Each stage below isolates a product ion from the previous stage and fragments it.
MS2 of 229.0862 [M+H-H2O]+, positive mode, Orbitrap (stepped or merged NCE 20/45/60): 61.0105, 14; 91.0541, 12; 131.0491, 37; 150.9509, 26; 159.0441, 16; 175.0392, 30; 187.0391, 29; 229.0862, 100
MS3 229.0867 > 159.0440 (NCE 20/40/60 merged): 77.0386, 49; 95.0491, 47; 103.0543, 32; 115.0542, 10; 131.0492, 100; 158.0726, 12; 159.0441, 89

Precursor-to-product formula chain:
C14H13O3+ -(C4H6O)-> C10H7O2+
Chemical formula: C14H14O4. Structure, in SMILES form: CC1(C)Oc2cc3oc(=O)ccc3cc2CC1O. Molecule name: Decursinol.
